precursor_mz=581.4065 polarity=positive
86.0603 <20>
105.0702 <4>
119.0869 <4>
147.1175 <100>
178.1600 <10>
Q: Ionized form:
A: [2M+H]+
Q: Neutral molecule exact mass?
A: 290.1994
Q: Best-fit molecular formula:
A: C17H26N2O2
Q: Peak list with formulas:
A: 178.1600 C12H20N+; 147.1175 C11H15+; 86.0603 C4H8NO+
Q: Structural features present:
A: amide; secondary amine; benzene ring; morpholine
Q: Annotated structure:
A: CN(Cc1ccc(C(C)(C)C)cc1)C(=O)C1COCCN1
Q: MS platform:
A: Bruker timsTOF Pro 2
Q: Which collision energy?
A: 60 eV
Q: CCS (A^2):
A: 243.8
